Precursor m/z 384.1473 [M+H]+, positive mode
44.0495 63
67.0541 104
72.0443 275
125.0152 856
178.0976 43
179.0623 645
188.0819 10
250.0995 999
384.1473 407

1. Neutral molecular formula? C21H22ClN3O2
2. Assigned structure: O=C(NCCn1cc(-c2ccco2)cn1)C1(c2ccc(Cl)cc2)CCCC1
3. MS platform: Orbitrap ID-X
4. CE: merged NCE 20/30/60
